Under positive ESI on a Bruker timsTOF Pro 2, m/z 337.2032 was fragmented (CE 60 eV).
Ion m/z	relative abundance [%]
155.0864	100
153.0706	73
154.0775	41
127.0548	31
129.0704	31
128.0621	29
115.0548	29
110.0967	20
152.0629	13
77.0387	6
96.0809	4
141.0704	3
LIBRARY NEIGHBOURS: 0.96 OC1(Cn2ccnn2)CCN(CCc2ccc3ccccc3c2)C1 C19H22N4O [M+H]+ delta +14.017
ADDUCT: [M+H]+
CANDIDATE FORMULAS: C20H24N4O (+2.7 ppm), C16H32O5S (-3.3 ppm), C14H26F2N4O3 (-4.1 ppm), C17H34ClO2P (-7.6 ppm), C14H29ClN4O3 (+9.2 ppm); 25 CHNOPSFCl formulas within 10 ppm
FORMULA: C20H24N4O
DIAGNOSTIC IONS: 77.0387 = phenyl
SMILES: OC1(Cn2ccnn2)CCCN(CCc2ccc3ccccc3c2)C1
NAME: 1-[2-(naphthalen-2-yl)ethyl]-3-[(1H-1,2,3-triazol-1-yl)methyl]piperidin-3-ol
